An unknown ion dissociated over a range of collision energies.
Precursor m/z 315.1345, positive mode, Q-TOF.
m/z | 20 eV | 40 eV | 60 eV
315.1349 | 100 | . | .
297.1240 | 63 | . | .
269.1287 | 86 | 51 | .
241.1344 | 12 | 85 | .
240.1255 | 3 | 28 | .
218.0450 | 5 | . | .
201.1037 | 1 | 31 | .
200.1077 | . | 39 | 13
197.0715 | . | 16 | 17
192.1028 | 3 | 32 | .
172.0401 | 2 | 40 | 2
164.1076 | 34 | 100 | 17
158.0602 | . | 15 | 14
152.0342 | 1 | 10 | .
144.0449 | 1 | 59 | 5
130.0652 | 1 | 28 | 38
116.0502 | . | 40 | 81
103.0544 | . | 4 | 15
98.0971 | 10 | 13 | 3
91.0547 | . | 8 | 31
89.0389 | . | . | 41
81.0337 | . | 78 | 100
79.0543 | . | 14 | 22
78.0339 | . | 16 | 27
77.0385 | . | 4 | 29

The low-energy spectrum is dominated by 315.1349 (C17H19N2O4+), the high-energy spectrum by 81.0337 (C5H5O+).
{"adduct": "[M+H]+", "fragments": "297.1240 C17H17N2O3+, 269.1287 C16H17N2O2+, 241.1344 C15H17N2O+, 201.1037 C12H13N2O+, 197.0715 C12H9N2O+, 192.1028 C11H14NO2+, 172.0401 C10H6NO2+, 164.1076 C10H14NO+", "formula": "C17H18N2O4", "smiles": "O=C(O)c1ccc(C(=O)N2CCCCCC2c2ccco2)cn1"}
